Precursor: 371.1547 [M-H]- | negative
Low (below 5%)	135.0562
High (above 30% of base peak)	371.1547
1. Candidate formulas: C19H24N4O2S (-0.1 ppm), C16H22F2N4O4 (+2.9 ppm), C14H19F3N8O (-3.8 ppm); 40 CHNOPSFCl formulas within 5 ppm
2. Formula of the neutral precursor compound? C19H24N4O2S
3. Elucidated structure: O=C(NCC1CCN(Cc2cccs2)CC1)c1cc(=O)[nH]c(C2CC2)n1
4. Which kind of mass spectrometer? Orbitrap ID-X
5. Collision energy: NCE 20
